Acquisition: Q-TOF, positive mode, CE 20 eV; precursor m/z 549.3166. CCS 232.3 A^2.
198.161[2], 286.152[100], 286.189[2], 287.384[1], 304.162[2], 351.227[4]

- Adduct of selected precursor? [2M+Na]+
- What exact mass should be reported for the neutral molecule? 263.1634
- Anyone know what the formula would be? C14H21N3O2
- Identify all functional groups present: amide, alcohol, pyrimidine
- Write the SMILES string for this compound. CCc1ncncc1C(=O)NCC1CCCCC1O
